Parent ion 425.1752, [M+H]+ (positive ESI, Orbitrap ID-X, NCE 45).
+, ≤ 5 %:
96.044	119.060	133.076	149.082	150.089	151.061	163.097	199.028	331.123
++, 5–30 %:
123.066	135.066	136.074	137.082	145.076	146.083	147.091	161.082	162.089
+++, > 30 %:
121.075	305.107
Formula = C21H24N6O2S
Groups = sulfone; benzene ring; pyridine; piperazine; pyrimidine
Smiles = CCc1ccc(S(=O)(=O)c2cnc(N3CCN(c4ccccn4)CC3)nc2N)cc1
Name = 5-(4-ETHYLBENZENESULFONYL)-2-[4-(PYRIDIN-2-YL)PIPERAZIN-1-YL]PYRIMIDIN-4-AMINE
